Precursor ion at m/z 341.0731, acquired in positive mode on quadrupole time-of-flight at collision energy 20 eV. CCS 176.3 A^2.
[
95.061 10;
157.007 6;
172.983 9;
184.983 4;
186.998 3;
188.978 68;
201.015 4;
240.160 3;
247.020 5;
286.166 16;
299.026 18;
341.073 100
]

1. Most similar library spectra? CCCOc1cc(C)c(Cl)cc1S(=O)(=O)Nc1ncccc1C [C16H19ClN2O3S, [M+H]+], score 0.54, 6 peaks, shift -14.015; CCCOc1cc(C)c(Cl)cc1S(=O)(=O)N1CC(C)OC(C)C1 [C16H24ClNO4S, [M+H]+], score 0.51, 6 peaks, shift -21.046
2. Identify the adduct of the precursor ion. [M+H]+
3. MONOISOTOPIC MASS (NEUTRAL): 340.0648
4. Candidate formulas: C12H18ClFN2O4S (-0.5 ppm), C15H17ClN2O3S (+2.9 ppm), C8H16F3N2O7P (+3.2 ppm), C16H15F2O4P (-5.2 ppm); 117 CHNOPSFCl formulas within 10 ppm
5. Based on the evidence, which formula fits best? C15H17ClN2O3S
6. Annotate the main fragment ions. 299.026 C12H12ClN2O3S+, 188.978 C7H6ClO2S+, 172.983 C7H6ClOS+, 157.007 C5H5N2O2S+, 95.061 C5H7N2+
7. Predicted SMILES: CCCOc1cc(C)c(Cl)cc1S(=O)(=O)Nc1ccccn1
